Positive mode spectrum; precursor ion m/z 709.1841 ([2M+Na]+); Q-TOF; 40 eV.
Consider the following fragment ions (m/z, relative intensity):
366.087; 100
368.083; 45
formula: C19H18ClNO3
precursor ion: C38H36Cl2N2NaO6+
